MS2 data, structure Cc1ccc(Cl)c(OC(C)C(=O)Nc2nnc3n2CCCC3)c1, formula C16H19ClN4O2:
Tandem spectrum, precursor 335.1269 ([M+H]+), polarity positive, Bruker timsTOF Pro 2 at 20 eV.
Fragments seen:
strong (>30%): 165.114 335.128
medium (5-30%): 194.117 139.098
weak (<5%): 138.091
